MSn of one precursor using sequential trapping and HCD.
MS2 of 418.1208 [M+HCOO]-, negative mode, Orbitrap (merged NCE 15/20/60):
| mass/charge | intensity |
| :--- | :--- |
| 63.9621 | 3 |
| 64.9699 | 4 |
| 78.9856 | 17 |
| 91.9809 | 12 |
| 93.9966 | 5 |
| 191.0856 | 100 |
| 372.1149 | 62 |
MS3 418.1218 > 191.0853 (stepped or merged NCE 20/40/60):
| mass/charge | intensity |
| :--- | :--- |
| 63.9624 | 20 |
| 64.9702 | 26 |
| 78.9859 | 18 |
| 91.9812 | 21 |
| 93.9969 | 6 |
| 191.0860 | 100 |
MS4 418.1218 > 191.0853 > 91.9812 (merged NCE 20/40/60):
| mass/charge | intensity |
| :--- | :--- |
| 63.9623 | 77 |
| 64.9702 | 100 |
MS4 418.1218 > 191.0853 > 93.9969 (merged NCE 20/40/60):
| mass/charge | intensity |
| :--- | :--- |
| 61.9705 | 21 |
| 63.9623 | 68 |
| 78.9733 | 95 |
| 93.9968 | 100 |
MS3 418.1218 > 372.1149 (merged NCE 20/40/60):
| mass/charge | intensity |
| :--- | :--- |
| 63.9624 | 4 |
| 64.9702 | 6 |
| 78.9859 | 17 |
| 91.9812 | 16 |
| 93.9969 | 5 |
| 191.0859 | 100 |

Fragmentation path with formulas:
C17H25ClN3O5S- -(C10H10ClNO3)-> C7H15N2O2S- -(C6H13N)-> CH2NO2S-
C17H25ClN3O5S- -(C10H10ClNO3)-> C7H15N2O2S- -(C6H11N)-> CH4NO2S-
C17H25ClN3O5S- -(CH2O2)-> C16H23ClN3O3S-
1. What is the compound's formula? C16H24ClN3O3S
2. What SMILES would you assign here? CS(=O)(=O)NCC1CCCCN1C(=O)NCCc1ccc(Cl)cc1
